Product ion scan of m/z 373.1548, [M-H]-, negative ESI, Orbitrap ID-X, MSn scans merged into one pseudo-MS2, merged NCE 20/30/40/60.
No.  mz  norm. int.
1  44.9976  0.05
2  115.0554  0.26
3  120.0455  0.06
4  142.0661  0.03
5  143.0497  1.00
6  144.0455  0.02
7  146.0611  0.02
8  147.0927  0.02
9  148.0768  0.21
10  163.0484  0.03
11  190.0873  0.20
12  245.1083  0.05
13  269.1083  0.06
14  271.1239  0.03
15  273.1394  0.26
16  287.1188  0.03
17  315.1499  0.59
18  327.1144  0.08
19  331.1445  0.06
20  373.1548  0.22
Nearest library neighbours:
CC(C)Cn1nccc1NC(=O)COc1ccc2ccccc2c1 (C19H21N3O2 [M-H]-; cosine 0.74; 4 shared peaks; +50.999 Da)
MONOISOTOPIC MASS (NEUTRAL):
374.1630
Which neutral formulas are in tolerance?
C16H33ClFO2PS (+2.5 ppm), C23H22N2O3 (-2.6 ppm), C13H23ClF4N6 (+3.2 ppm), C15H29ClF2N2O2S (+3.9 ppm); 43 CHNOPSFCl formulas within 5 ppm
Candidate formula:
C23H22N2O3
Product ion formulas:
315.1499 C21H19N2O-, 273.1394 C19H17N2-, 143.0497 C10H7O-
Which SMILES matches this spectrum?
CC(=O)N1CCCc2ccc(NC(=O)COc3ccc4ccccc4c3)cc21
